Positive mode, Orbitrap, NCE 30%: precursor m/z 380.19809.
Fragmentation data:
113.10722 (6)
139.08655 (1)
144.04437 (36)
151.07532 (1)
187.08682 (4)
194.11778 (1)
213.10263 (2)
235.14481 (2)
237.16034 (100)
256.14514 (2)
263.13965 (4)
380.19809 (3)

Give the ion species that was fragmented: [M+H]+. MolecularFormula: C22H25N3O3. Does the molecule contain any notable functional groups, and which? amide, methoxy, tertiary amine, benzene ring, indole, piperazine. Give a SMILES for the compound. COc1ccc(OCCN2CCN(C(=O)c3cc4ccccc4[nH]3)CC2)cc1.
